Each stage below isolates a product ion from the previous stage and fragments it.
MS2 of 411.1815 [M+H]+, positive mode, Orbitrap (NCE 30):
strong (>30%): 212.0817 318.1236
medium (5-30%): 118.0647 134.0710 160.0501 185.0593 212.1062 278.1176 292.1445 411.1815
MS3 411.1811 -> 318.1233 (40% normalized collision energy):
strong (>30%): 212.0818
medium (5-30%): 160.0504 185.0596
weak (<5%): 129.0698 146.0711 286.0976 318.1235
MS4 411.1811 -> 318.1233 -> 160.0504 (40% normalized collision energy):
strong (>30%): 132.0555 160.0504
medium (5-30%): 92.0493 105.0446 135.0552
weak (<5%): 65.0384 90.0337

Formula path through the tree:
C25H23N4O2+ -(C6H7N)-> C19H16N3O2+
Question: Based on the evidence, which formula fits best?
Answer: C25H22N4O2
Question: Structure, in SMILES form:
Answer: COc1ccccc1C1C(C(=O)Nc2ccccc2)=C(C)Nc2nc3ccccc3n21
Question: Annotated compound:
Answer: 4-(2-methoxyphenyl)-2-methyl-N-phenyl-1,4-dihydropyrimido[1,2-a]benzimidazole-3-carboxamide
